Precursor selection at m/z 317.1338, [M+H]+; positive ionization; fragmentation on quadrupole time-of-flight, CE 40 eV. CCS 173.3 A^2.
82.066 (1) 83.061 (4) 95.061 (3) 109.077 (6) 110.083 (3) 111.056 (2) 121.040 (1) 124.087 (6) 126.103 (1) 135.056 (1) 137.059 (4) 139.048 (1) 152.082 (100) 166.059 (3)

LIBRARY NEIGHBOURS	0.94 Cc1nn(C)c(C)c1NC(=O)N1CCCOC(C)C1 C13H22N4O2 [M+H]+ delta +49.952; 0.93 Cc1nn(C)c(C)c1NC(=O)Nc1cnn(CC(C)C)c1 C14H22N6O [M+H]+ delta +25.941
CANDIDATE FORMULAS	C13H20N2O7 (-1.7 ppm), C12H15F3N6O (+1.8 ppm), C16H19F3O3 (-6.7 ppm); 50 CHNOPSFCl formulas within 10 ppm
FORMULA	C12H15F3N6O
PRECURSOR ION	C12H16F3N6O+
FRAGMENTS	152.082 C7H10N3O+, 124.087 C6H10N3+, 83.061 C4H7N2+
SMILES	Cc1nn(C)c(C)c1NC(=O)Nc1cnn(CC(F)(F)F)c1
